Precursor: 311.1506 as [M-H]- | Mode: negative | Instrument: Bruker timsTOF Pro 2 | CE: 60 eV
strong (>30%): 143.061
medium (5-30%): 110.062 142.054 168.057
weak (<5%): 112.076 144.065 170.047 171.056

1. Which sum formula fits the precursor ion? C17H19N4O2-
2. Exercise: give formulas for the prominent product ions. 168.057 C10H6N3-, 143.061 C9H7N2-, 142.054 C9H6N2-
3. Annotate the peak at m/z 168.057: C10H6N3-
4. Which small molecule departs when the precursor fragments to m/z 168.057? C7H13NO2
5. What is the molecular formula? C17H20N4O2
6. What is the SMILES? c1ccc(-c2nc(C(=O)NCC3(C(N)=O)CCCC3)c[nH]2)cc1
